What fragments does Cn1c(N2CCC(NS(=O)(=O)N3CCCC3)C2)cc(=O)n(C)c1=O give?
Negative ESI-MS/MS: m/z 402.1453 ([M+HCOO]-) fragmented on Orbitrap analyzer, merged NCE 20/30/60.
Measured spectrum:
Big peaks (> 30 %)	149.0383 356.1401 [C14H22N5O4S-]
Mid-size peaks (5–30 %)	63.9619 [O2S-] 64.9697 [HO2S-] 77.9648 [NO2S-] 78.9728 [HNO2S-] 91.9812 [CH2NO2S-] 178.0616 [C8H8N3O2-] 189.0697 [C7H13N2O2S-] 221.1034
